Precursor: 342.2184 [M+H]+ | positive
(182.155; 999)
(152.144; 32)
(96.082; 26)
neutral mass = 341.2103
candidate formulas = C20H27N3O2 (+2.3 ppm), C15H33FNO4P (-5.9 ppm), C15H27F4N3O (+6.1 ppm), C14H32ClN3O4 (+8.8 ppm); 29 CHNOPSFCl formulas within 10 ppm
formula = C20H27N3O2
smiles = N#Cc1ccccc1NC(=O)CCN1CCC(C2CCOCC2)CC1
instrument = Bruker timsTOF Pro 2
collision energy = 40 eV
ccs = 187.6
